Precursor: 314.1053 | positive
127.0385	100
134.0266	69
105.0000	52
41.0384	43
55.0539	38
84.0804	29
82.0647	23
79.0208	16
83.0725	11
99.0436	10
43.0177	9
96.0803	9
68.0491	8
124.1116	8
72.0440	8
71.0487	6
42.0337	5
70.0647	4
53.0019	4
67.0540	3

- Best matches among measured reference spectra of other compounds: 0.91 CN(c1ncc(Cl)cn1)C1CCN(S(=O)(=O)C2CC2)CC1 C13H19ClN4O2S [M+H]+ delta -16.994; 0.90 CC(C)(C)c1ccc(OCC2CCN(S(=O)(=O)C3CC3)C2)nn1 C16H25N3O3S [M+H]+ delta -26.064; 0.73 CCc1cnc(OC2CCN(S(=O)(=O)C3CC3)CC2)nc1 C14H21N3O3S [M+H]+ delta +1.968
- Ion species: [M+H]+
- Neutral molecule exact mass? 313.0984
- Candidate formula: C14H19NO5S
- Fragment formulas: 134.0266 C4H8NO2S+; 127.0385 C6H7O3+; 105.0000 C3H5O2S+; 55.0539 C4H7+; 41.0384 C3H5+
- Proposed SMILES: Cc1cc(OC2CCN(S(=O)(=O)C3CC3)CC2)cc(=O)o1
- Which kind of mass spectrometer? Orbitrap ID-X
- Collision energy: NCE 60
